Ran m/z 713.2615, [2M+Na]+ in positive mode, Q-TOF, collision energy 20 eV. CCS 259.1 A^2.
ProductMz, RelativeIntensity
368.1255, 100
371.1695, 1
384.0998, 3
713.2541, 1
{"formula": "C14H23N3O5S"}
